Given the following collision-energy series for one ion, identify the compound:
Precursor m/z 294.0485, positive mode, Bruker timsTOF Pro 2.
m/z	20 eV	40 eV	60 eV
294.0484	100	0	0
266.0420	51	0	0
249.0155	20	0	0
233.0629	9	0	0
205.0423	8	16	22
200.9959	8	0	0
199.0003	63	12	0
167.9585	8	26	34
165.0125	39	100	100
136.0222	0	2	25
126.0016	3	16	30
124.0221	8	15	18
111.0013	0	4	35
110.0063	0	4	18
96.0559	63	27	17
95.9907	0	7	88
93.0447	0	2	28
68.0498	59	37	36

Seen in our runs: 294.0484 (C11H12N5OS2+) tops the low-energy scan, 165.0125 (C7H5N2OS+) tops the high-energy scan.
Adduct: [M+H]+
Fragments: 199.0003 C7H7N2OS2+, 165.0125 C7H5N2OS+, 111.0013 C4H3N2S+, 96.0559 C4H6N3+
Formula: C11H11N5OS2
Smiles: Cn1c(SCCc2c[nH]nn2)nc2ccsc2c1=O
Name: 3-methyl-2-{[2-(1H-1,2,3-triazol-4-yl)ethyl]sulfanyl}-3H,4H-thieno[3,2-d]pyrimidin-4-one
